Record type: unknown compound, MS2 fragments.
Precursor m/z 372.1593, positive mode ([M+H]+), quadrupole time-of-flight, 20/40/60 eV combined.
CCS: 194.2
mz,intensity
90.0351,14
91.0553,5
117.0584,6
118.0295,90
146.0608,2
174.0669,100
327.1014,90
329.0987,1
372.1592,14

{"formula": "C19H22ClN5O", "smiles": "CCn1nnc2cc(C(=O)NCC(c3ccccc3Cl)N(C)C)ccc21"}
